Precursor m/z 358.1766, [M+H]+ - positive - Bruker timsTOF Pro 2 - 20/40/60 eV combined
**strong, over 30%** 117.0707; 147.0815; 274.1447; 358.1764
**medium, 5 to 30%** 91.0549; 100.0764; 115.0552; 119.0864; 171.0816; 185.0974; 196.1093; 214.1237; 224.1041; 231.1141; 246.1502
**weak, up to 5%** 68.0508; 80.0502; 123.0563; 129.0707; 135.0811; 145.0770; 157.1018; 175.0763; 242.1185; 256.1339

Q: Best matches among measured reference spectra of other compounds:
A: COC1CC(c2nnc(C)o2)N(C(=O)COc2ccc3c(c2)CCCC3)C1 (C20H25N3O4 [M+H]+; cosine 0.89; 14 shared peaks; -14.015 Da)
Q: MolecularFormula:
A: C19H23N3O4
Q: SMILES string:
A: COC1CC(c2nnc(C)o2)N(C(=O)COc2ccc3c(c2)CCC3)C1
